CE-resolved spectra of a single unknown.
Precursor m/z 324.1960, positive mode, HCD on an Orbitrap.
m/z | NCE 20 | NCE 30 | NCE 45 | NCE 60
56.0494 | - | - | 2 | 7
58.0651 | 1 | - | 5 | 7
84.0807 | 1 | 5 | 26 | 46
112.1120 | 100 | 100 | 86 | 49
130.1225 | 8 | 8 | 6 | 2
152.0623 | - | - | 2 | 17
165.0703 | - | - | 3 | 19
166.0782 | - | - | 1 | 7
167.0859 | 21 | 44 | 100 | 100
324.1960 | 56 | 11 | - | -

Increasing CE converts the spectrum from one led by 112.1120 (C7H14N+) to one led by 167.0859 (C13H11+).
Precursor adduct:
[M+H]+
Which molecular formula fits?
C21H25NO2
Name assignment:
piperidolate
What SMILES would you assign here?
c1ccccc1C(C(=O)OC1CCCN(CC)C1)c1ccccc1
